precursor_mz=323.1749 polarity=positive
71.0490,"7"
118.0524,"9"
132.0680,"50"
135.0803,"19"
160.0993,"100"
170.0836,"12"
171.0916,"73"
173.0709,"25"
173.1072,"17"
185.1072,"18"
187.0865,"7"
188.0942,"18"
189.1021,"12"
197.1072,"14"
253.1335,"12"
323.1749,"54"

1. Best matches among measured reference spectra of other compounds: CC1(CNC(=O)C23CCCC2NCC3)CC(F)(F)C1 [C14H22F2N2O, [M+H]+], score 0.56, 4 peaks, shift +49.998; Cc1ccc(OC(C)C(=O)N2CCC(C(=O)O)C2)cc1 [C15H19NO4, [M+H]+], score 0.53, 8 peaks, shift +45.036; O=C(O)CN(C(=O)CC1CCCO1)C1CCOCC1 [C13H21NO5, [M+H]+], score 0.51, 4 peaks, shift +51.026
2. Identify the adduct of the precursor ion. [M+H]+
3. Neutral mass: 322.1681
4. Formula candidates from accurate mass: C15H23ClN6 (+1.1 ppm), C20H22N2O2 (-1.6 ppm), C13H19FN8O (+3.2 ppm); 14 CHNOPSFCl formulas within 5 ppm
5. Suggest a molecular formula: C20H22N2O2
6. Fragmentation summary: 171.0916 C11H11N2+, 160.0993 C10H12N2+, 132.0680 C8H8N2+
7. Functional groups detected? benzene ring; imidazole
8. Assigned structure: Cc1ccccc1OCCn1c(C2CCCO2)nc2ccccc21
9. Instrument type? Orbitrap ID-X
10. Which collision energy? NCE 45%
